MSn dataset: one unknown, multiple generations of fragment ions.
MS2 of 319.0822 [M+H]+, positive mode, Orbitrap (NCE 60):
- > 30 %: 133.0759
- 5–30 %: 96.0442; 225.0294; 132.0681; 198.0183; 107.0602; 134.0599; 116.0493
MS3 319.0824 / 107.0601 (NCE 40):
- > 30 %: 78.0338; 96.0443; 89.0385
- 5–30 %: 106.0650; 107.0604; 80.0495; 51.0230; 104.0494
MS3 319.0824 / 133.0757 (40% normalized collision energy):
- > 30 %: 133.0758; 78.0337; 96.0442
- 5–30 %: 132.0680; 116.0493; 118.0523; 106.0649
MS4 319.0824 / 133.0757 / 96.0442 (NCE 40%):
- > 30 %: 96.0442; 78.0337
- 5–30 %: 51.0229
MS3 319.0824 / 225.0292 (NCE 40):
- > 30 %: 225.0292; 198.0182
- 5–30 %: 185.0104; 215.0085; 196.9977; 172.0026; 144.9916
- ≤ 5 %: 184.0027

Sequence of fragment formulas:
C15H13F2N4S+, minus C9H6F2N2S gives C6H7N2+
C15H13F2N4S+, minus C7H4F2N2S gives C8H9N2+
C15H13F2N4S+, minus C5H6N2 gives C10H7F2N2S+
{"formula": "C15H12F2N4S", "smiles": "Fc1cc(F)c2nc(NC3CN(c4ccccn4)C3)sc2c1"}
